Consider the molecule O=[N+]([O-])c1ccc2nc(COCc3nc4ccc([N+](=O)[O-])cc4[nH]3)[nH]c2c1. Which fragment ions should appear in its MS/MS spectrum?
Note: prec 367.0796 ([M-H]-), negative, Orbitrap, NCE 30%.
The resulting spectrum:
[192.041, 100]
[176.046, 37]
[190.025, 37]
[367.078, 24]
[162.031, 3]
